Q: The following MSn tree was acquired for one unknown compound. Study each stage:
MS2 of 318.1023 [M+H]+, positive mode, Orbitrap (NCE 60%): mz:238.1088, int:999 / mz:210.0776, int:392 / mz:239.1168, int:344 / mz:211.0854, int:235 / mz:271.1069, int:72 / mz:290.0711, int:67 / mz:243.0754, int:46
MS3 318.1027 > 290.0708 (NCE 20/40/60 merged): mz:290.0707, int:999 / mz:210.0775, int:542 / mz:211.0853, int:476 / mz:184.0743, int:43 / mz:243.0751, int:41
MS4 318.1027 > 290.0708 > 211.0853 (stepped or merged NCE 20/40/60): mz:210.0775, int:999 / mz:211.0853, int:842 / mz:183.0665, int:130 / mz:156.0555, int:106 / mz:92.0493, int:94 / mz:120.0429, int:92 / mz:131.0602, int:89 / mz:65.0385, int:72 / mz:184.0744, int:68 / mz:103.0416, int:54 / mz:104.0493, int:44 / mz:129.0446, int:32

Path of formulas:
C14H16N5O2S+ -(C2H4)-> C12H12N5O2S+ -(CH3O2S)-> C11H9N5+
FORMULA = C14H15N5O2S
NAME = 9-ethyl-N-(4-methanesulfonylphenyl)-9H-purin-6-amine
SMILES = CCn1cnc2c(Nc3ccc(S(C)(=O)=O)cc3)ncnc21
